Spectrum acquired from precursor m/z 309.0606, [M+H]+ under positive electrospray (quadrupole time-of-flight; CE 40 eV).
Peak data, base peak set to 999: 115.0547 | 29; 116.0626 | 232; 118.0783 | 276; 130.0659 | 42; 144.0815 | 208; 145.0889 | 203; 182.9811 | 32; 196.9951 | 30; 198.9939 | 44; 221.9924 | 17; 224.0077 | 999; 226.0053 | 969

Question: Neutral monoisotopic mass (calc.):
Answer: 308.0524
Question: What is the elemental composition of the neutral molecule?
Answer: C14H17BrN2O
Question: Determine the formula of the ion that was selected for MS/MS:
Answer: C14H18BrN2O+
Question: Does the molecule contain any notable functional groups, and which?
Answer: amide, tertiary amine, benzene ring, aryl bromide
Question: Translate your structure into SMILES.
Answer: O=C(CN1CCc2cc(Br)ccc2C1)NC1CC1
Question: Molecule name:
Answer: 2-(6-bromo-1,2,3,4-tetrahydroisoquinolin-2-yl)-N-cyclopropylacetamide
